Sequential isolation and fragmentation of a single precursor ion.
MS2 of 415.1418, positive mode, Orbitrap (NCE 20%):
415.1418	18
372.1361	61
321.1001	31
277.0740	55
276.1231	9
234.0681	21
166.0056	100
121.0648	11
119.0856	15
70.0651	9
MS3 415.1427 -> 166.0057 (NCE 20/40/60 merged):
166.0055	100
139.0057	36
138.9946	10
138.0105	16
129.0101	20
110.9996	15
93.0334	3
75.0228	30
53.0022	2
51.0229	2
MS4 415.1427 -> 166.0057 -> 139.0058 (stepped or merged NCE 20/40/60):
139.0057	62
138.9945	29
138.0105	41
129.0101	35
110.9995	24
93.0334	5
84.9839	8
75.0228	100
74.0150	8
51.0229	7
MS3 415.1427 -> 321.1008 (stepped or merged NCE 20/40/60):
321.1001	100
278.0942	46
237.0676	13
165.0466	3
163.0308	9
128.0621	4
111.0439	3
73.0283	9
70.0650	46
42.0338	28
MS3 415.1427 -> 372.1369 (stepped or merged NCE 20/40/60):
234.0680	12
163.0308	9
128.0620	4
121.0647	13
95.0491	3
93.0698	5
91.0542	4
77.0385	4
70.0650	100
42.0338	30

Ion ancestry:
C22H24ClN2O4+ -(C14H19NO3)-> C8H5ClNO+
C22H24ClN2O4+ -(C6H6O)-> C16H18ClN2O3+
C22H24ClN2O4+ -(CHNO)-> C21H23ClNO3+
{"adduct": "[M+H]+", "formula": "C22H23ClN2O4", "smiles": "CCN1C(=O)NC(c2ccc(Cl)cc2)C(C(=O)OCCOc2ccccc2)=C1C"}
